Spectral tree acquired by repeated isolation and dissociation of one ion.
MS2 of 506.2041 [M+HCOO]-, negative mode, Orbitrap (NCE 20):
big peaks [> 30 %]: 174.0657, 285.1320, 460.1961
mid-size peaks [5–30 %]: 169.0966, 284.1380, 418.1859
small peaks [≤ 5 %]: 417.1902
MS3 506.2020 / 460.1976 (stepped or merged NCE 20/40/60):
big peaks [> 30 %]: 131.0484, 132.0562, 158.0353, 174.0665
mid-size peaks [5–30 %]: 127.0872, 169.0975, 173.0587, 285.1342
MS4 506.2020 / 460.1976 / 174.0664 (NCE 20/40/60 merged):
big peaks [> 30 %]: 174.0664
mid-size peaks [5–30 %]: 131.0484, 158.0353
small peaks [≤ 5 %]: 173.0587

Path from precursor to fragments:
C26H28N5O6-, minus CH2O2 gives C25H26N5O4-, minus C16H18N2O3 gives C9H8N3O-
- MolecularFormula: C25H27N5O4
- Assign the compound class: Azoles / Oxadiazoles
- SMILES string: CC(=O)Nc1ccc(CC(=O)N2CCCC(c3nc(-c4ccc(NC(C)=O)cc4)no3)C2)cc1
- Which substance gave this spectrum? N-[4-(5-{1-[2-(4-ACETAMIDOPHENYL)ACETYL]PIPERIDIN-3-YL}-1,2,4-OXADIAZOL-3-YL)PHENYL]ACETAMIDE
